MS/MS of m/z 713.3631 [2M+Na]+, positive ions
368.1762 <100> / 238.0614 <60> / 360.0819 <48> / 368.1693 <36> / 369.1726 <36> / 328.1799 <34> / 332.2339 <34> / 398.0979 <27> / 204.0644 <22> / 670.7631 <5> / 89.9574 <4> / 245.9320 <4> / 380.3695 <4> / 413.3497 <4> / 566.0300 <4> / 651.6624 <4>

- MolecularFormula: C19H24FN3O2
- Annotate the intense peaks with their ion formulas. 328.1799 C17H24FN3NaO+
- Structure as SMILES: Cn1cc(-c2ccc(F)c(C(=O)NCC3(C)CCCCC3O)c2)cn1
- Compound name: 2-fluoro-N-[(2-hydroxy-1-methylcyclohexyl)methyl]-5-(1-methyl-1H-pyrazol-4-yl)benzamide
- Instrument: Bruker timsTOF Pro 2
- Collision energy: 60 eV
- Collision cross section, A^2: 255.6
